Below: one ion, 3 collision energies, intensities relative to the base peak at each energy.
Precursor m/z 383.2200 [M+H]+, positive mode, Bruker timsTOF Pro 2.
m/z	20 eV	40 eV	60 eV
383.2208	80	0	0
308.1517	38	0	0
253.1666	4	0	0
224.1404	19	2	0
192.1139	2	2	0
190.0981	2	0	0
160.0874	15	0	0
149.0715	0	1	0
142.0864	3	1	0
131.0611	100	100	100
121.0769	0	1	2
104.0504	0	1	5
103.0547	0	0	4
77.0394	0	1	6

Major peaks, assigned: 308.1517 C17H18N5O+; 224.1404 C11H18N3O2+; 160.0874 C9H10N3+; 131.0611 C8H7N2+. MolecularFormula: C20H26N6O2. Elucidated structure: COCCN1C(=O)CC(CNCc2cccc3cn[nH]c23)C1c1cnn(C)c1.
